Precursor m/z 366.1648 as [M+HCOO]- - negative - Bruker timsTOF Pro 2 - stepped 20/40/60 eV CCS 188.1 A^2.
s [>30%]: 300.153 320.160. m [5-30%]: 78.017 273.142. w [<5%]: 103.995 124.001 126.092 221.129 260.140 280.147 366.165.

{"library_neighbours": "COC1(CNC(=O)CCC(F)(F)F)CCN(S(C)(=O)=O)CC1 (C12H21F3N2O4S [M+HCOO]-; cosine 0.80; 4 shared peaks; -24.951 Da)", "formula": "C14H22F3N3O2", "fragments": "320.160 C14H21F3N3O2-; 300.153 C14H20F2N3O2-; 273.142 C13H19F2N2O2-; 260.140 C14H18N3O2-; 78.017 C2H2F2N-", "smiles": "O=C(NCC(F)(F)F)NC1CCN(C(=O)C2CCCCC2)C1"}
